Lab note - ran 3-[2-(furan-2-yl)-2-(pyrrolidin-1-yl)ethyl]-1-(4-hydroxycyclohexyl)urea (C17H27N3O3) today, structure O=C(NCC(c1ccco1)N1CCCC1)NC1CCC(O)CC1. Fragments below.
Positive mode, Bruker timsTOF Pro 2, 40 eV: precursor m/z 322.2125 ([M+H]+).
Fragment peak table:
80.0505|3 = C5H6N+
81.0706|4 = C6H9+
82.0658|27 = C5H8N+
83.0499|6 = C5H7O+
92.0498|2 = C6H6N+
110.0605|100 = C6H8NO+
153.0665|5 = C7H9N2O2+
CCS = 182.7
